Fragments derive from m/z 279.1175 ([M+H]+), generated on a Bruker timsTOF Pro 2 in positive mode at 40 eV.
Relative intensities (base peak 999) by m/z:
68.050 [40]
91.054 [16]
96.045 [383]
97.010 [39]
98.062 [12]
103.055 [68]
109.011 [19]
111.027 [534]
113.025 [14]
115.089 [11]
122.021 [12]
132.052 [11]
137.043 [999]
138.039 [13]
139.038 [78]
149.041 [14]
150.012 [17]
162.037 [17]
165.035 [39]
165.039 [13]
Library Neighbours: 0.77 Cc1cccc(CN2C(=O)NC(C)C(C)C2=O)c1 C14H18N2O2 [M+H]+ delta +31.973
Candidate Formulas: C7H18N8S2 (+2.3 ppm), C14H18N2O2S (+4.8 ppm), C9H19ClN6S (+7.8 ppm); 29 CHNOPSFCl formulas within 10 ppm
Formula: C14H18N2O2S
Fragments: 137.043 C8H9S+; 111.027 C6H7S+; 97.010 C5H5S+; 96.045 C5H6NO+; 68.050 C4H6N+
Rdbe: 7
Smiles: C1(C(=O)NCC(=O)NC2CC2)CC1c1ccc(C)s1
